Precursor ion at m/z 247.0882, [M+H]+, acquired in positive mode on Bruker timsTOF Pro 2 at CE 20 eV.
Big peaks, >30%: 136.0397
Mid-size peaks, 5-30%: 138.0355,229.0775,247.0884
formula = C13H11FN2O2
precursor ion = C13H12FN2O2+
smiles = O=C(Nc1cccc(F)c1)c1cc(C2CC2)on1
name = 5-cyclopropyl-N-(3-fluorophenyl)-1,2-oxazole-3-carboxamide
